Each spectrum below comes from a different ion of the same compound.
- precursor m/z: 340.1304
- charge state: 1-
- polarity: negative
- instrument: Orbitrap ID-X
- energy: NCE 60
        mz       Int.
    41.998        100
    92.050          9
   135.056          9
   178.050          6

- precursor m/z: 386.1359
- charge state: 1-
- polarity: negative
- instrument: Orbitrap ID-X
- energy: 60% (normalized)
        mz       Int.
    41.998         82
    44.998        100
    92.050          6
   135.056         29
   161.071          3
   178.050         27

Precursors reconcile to 341.1377 from 340.1304 as [M-H]-; 341.1377 from 386.1359 as [M+HCOO]-.
formula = C18H19N3O4
fragments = from the [M+HCOO]- precursor, 92.050 C6H6N-; 41.998 CNO-
smiles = c1(C(=O)NCCNC(=O)c2ccc(C)nc2)ccc2c(c1)OCCO2
name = N-{2-[(2,3-dihydro-1,4-benzodioxin-6-ylcarbonyl)amino]ethyl}-6-methylpyridine-3-carboxamide
